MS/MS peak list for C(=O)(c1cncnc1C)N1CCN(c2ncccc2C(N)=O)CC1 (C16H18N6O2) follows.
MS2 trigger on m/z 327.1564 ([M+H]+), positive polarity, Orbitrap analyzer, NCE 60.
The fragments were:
121.0395=1.00,
66.0338=0.56,
93.0446=0.28,
161.0709=0.27,
147.0553=0.20,
111.0552=0.12,
119.0603=0.10,
133.0760=0.09,
53.0022=0.09,
164.0819=0.06,
149.0709=0.06,
134.0599=0.06,
123.0553=0.06,
172.0870=0.05,
283.1191=0.05,
131.0603=0.05,
146.0712=0.04,
188.0818=0.04,
189.0896=0.04,
145.0760=0.04
